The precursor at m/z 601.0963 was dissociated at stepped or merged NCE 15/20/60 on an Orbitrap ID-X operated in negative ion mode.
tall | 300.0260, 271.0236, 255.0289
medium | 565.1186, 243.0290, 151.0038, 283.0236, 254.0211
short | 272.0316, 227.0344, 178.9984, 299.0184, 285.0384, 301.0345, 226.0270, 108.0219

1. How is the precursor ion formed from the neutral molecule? [M+Cl]-
2. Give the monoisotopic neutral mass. 566.1272
3. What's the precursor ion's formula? C25H26ClO15-
4. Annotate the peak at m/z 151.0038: C7H3O4-
5. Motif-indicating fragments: 151.0038 = flavonoid A-ring RDA ion (1,3A-)
6. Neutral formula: C25H26O15
7. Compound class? Phenylpropanoids and polyketides > Flavonoids > Flavonoid glycosides
8. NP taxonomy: Shikimates and Phenylpropanoids / Flavonoids
9. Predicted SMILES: O=c1c(OC2OC(CO)C(O)C2OC2OCC(O)C(O)C2O)c(-c2ccc(O)c(O)c2)oc2cc(O)cc(O)c12
10. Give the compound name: Quercetin 3-xylosyl-(1->2)-alpha-L-arabinofuranoside
